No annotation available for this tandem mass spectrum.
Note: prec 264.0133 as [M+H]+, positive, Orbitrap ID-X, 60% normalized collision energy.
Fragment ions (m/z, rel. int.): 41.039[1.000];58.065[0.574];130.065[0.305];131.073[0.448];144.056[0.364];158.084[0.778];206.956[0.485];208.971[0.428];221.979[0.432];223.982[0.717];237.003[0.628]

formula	C11H10BrN3
name	SMER28
smiles	C=CCNc1ncnc2ccc(Br)cc12
